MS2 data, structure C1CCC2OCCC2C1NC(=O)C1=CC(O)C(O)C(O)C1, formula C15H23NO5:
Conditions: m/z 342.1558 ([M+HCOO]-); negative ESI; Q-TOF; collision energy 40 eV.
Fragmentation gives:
strong (>30%): 111.0442 [C6H7O2-] 222.1139 [C12H16NO3-] 260.1296 [C15H18NO3-]
medium (5-30%): 93.0343 [C6H5O-] 136.0403 [C7H6NO2-] 224.1300 [C12H18NO3-] 250.1456 [C14H20NO3-]
weak (<5%): 81.0338 [C5H5O-] 83.0491 [C5H7O-] 85.0286 [C4H5O2-] 194.1185 [C11H16NO2-] 196.1343 [C11H18NO2-] 221.1054 236.1293 [C13H18NO3-]
CCS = 180.8
